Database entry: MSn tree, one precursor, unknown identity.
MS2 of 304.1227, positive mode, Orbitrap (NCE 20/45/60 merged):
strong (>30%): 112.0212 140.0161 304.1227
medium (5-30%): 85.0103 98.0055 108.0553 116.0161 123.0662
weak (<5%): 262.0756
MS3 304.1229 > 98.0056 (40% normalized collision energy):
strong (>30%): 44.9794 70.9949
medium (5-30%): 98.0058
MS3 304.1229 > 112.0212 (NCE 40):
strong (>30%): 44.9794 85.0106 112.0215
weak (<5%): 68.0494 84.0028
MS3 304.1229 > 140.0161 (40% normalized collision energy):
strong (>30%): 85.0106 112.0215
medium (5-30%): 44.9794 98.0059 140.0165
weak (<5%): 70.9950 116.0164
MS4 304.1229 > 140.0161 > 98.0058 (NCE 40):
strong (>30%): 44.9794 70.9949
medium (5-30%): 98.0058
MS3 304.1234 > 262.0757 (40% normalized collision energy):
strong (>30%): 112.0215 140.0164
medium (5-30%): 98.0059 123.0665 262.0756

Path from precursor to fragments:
C14H18N5OS+ -(C10H14N4O)-> C4H4NS+
C14H18N5OS+ -(C9H12N4O)-> C5H6NS+
C14H18N5OS+ -(C3H6)-> C11H12N5OS+
ADDUCT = [M+H]+
FORMULA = C14H17N5OS
SMILES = CC(C)c1nn(C)cc1-c1noc(CCc2cscn2)n1
